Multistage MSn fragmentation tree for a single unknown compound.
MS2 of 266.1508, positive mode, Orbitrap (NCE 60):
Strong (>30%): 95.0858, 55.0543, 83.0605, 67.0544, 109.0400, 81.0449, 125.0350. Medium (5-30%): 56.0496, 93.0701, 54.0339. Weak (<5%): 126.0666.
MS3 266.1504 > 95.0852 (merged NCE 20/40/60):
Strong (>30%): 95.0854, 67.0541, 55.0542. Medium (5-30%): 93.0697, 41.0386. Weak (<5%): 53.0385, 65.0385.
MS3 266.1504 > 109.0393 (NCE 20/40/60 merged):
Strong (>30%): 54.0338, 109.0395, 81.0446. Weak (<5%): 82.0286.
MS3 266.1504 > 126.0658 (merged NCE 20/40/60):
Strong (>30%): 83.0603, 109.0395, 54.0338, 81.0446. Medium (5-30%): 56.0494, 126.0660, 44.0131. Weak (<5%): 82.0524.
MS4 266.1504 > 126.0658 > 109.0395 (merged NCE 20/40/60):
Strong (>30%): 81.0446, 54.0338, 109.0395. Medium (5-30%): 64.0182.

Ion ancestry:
C13H20N3O3+ -(C6H9N3O3)-> C7H11+
C13H20N3O3+ -(C8H15NO2)-> C5H5N2O+
C13H20N3O3+ -(C8H12O2)-> C5H8N3O+ -(H3N)-> C5H5N2O+
Which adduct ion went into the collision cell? [M+H]+
Formula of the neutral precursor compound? C13H19N3O3
Elucidated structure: CCC1CC(C(=O)Nc2c[nH]c(C(N)=O)c2)CCO1
